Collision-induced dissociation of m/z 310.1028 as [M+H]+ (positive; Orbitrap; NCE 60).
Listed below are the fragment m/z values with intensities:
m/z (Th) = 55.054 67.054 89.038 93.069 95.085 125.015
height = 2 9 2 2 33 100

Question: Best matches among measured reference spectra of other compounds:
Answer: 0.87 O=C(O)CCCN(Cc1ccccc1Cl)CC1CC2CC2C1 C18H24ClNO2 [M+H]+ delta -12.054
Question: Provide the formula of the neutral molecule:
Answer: C16H20ClNOS
Question: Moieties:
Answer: amide, thioether, benzene ring, aryl chloride
Question: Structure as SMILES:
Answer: O=C(CSCc1ccccc1Cl)NC1CC2CCC1C2
